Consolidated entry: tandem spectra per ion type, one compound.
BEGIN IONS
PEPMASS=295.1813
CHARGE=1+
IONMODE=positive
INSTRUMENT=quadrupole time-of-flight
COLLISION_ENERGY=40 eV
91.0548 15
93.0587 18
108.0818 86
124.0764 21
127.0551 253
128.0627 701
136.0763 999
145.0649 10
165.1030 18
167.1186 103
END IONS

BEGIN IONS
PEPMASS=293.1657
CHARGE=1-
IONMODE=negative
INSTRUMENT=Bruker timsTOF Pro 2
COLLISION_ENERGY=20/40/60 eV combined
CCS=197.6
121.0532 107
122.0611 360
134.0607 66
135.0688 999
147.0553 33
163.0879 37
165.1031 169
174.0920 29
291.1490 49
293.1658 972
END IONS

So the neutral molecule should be 294.1740 from 295.1813 as [M+H]+; 294.1730 from 293.1657 as [M-H]-.
formula: C19H22N2O
fragments: from the [M-H]- precursor, 165.1031 C9H13N2O-; 135.0688 C8H9NO-; 134.0607 C8H8NO-; 122.0611 C7H8NO-; 121.0532 C7H7NO-
smiles: C#CCC(NCc1ncc(C)c(OC)c1C)c1ccccc1
name: [(4-methoxy-3,5-dimethylpyridin-2-yl)methyl](1-phenylbut-3-yn-1-yl)amine
